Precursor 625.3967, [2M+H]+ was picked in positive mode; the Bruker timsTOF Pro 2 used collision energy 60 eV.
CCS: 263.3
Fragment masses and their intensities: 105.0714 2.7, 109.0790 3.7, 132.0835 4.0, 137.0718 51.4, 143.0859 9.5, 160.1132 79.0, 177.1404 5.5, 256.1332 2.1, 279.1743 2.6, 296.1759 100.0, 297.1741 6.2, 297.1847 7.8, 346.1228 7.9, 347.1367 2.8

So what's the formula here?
C18H24N4O
What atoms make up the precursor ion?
C36H49N8O2+
Any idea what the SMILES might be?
CC(C)c1cc(C(=O)N2CCCc3cc(CCN)ccc32)n[nH]1
Name:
2-{1-[5-(propan-2-yl)-1H-pyrazole-3-carbonyl]-1,2,3,4-tetrahydroquinolin-6-yl}ethan-1-amine
